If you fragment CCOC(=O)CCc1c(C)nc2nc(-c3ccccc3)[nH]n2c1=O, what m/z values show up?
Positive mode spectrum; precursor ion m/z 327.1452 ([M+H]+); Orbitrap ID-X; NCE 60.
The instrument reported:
mz,intensity,formula
53.038,4,C4H5+
96.044,2,
104.049,2,
110.060,3,
185.082,23,C10H9N4+
187.061,4,C9H7N4O+
211.087,17,
239.092,100,C13H11N4O+
253.108,4,C14H13N4O+
